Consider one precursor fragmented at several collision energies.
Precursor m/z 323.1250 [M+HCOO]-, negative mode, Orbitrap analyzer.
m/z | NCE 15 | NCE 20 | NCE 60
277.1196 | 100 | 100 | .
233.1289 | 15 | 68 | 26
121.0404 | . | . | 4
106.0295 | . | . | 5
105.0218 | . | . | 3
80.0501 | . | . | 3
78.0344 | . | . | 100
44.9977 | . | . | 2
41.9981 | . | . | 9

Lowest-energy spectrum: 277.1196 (C14H17N2O4-) on top. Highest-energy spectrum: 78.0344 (C5H4N-) on top.
MS2 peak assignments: 277.1196 C14H17N2O4-; 233.1289 C13H17N2O2-; 78.0344 C5H4N-. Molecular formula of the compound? C14H18N2O4. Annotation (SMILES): CC1(C)CC(NC(=O)c2cccc(C(=O)O)n2)CCO1.
